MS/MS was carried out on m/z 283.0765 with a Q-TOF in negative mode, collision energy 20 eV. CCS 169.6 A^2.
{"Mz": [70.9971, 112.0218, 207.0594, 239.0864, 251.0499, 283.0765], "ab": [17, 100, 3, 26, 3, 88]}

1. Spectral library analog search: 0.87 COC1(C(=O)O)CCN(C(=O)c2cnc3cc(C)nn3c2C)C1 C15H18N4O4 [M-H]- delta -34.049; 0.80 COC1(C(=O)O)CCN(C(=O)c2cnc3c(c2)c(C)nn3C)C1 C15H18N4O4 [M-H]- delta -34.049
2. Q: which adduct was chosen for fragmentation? [M-H]-
3. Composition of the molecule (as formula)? C12H16N2O4S
4. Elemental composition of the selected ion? C12H15N2O4S-
5. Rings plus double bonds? 6
6. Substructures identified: carboxylic acid; amide; methoxy; pyrrolidine; thiazole
7. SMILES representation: COC1(C(=O)O)CCN(C(=O)c2sc(C)nc2C)C1
